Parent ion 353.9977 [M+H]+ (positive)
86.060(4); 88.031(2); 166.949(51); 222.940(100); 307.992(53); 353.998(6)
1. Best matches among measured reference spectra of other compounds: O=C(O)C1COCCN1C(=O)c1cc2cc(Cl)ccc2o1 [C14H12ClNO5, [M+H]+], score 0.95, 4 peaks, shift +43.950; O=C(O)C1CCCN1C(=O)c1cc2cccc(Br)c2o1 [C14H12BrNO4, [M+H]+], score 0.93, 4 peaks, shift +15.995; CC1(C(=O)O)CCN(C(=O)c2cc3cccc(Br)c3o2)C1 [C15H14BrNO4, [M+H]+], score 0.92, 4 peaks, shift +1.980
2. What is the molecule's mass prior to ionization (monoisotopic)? 352.9899
3. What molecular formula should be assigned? C14H12BrNO5
4. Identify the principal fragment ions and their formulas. 307.992 C13H11BrNO3+, 222.940 C9H4BrO2+, 166.949 C7H4Br+, 86.060 C4H8NO+
5. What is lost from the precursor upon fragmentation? CH2O2 (formic acid (or H2O + CO)) to 307.992
6. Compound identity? 4-(7-bromo-1-benzofuran-2-carbonyl)morpholine-3-carboxylic acid
7. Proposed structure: C1(C(=O)O)COCCN1C(=O)c1cc2cccc(Br)c2o1
8. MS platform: Bruker timsTOF Pro 2
9. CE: 20/40/60 eV combined
10. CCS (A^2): 168.7
